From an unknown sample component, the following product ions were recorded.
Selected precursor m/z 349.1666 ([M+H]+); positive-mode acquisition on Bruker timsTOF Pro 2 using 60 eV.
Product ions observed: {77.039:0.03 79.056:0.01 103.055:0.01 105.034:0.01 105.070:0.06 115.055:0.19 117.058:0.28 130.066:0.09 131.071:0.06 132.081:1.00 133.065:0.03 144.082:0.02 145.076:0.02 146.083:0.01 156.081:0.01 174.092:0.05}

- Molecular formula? C20H20N4O2
- Structural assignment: c1ccc(-c2nc(CN3CCc4c(cccc4NC(C)=O)C3)no2)cc1
- Name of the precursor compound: N-{2-[(5-phenyl-1,2,4-oxadiazol-3-yl)methyl]-1,2,3,4-tetrahydroisoquinolin-5-yl}acetamide
